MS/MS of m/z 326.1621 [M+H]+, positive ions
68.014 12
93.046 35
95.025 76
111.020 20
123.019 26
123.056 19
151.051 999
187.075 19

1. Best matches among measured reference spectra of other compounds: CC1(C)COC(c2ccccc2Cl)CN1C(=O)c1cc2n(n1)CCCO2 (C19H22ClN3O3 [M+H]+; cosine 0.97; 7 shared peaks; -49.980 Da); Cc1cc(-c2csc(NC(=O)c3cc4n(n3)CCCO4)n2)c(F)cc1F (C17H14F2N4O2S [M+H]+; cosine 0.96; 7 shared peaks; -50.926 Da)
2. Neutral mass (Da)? 325.1539
3. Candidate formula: C17H19N5O2
4. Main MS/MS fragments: 151.051 C7H7N2O2+; 95.025 C4H3N2O+; 93.046 C5H5N2+
5. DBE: 11
6. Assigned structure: C(#N)c1cc(N(C)C)c(C)cc1NC(=O)c1cc2n(n1)CCCO2
7. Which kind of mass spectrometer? Bruker timsTOF Pro 2
8. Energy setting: 60 eV
9. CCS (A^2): 189.9
